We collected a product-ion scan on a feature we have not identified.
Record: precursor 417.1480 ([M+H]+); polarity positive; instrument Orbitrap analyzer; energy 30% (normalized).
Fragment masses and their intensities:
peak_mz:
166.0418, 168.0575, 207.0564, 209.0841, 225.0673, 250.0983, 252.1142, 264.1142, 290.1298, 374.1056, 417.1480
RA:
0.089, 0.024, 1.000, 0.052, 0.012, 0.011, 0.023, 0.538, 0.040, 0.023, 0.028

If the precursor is [M+H]+, then M = 417.1480 - 1.0073 = 416.1407 Da.
96 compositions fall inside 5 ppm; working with C21H22ClFN4O2 (-1.9 ppm; RDBE 12).
Formulas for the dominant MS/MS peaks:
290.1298 C15H17FN3O2+, loss of C6H6ClN
264.1142 C13H15FN3O2+, loss of C8H8ClN
209.0841 C11H14ClN2+, loss of C10H9FN2O2
207.0564 C10H8FN2O2+, loss of C11H15ClN2
166.0418 C9H9ClN+, loss of C12H14FN3O2
All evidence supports C21H22ClFN4O2 with the connectivity C1CCN(c2ccccc2Cl)CCN1C(=O)c1cc(N2CCNC2=O)ccc1F.
